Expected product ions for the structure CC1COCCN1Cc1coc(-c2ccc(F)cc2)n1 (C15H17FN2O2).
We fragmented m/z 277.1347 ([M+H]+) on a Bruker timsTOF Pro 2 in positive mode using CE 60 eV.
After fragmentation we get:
strong (>30%): 101.0389 121.0453
medium (5-30%): 75.0230 [C6H3+] 95.0294 [C6H4F+] 129.0451
weak (<5%): 74.0150 [C6H2+] 148.0567 [C9H7FN+]
CCS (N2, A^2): 163.2
